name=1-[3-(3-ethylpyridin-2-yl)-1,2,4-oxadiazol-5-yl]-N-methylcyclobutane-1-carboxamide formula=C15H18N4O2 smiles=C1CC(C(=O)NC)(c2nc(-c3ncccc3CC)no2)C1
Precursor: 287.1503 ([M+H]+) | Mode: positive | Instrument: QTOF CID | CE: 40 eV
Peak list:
dominant | 131.0614 / 174.0674 [C9H8N3O+] / 148.0879 [C8H10N3+]
intermediate | 112.0767 [C6H10NO+] / 133.0662 / 104.0505 [C7H6N+] / 106.0661 [C7H8N+] / 84.0820 [C5H10N+] / 160.0878 [C9H10N3+] / 159.0435
minor | 146.0717 [C8H8N3+]
